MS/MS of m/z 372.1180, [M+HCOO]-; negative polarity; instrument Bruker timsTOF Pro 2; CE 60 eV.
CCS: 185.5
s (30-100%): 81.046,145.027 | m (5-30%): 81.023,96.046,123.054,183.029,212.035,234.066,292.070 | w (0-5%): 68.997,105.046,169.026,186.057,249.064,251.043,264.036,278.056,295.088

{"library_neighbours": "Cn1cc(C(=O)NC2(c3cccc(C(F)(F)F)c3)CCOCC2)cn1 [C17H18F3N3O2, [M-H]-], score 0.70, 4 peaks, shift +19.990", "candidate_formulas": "C15H16F3N3O2 (+1.0 ppm), C13H27ClNO2PS (+2.9 ppm), C13H21F3NO3P (-4.0 ppm), C18H15F2N3O (+4.5 ppm), C11H21NO10 (+9.9 ppm); 53 CHNOPSFCl formulas within 10 ppm", "formula": "C15H16F3N3O2", "groups": "amide, methoxy, benzene ring, pyrazole, trifluoromethyl", "smiles": "COCC(NC(=O)c1cnn(C)c1)c1cccc(C(F)(F)F)c1", "name": "N-{2-methoxy-1-[3-(trifluoromethyl)phenyl]ethyl}-1-methyl-1H-pyrazole-4-carboxamide"}
